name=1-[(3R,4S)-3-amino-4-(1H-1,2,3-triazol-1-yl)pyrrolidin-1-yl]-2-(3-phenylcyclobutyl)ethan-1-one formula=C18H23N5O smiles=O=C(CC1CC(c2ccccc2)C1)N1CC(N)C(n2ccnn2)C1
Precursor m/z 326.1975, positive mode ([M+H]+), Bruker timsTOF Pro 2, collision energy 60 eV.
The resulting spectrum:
# m/z	abundance	Annotation
68.050	0.08	C4H6N+
83.061	0.05	C4H7N2+
85.077	0.21	C4H9N2+
91.055	1.00	C7H7+
97.076	0.04	C5H9N2+
115.055	0.04	C9H7+
117.070	0.03	C9H9+
127.055	0.02
128.063	0.09	C10H8+
129.071	0.05	C10H9+
130.077	0.03	C10H10+
Ion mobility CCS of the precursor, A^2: 171.9
